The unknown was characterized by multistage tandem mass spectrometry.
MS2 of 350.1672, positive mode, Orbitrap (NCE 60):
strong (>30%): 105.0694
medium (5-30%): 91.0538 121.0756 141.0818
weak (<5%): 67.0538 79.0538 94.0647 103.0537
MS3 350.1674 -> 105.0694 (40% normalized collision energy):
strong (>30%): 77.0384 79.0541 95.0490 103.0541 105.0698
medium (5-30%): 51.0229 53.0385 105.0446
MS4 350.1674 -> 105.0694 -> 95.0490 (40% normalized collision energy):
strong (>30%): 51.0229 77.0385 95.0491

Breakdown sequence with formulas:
C18H22F2N3O2+ -(C10H13F2N3O2)-> C8H9+
1. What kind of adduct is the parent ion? [M+H]+
2. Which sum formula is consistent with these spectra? C18H21F2N3O2
3. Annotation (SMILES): O=C(CCc1ccccc1)NCc1nc(C2CCC(F)(F)CC2)no1
